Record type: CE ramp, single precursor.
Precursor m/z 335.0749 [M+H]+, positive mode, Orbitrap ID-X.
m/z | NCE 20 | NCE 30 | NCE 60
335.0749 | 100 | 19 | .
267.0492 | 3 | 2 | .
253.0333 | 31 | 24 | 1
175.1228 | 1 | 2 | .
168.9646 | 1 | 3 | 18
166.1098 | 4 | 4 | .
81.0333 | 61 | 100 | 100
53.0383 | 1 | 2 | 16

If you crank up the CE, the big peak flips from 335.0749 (C16H20BrN2O+) to 81.0333 (C5H5O+).
Formula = C16H19BrN2O
Smiles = Brc1ccccc1CN1CCN(Cc2ccco2)CC1
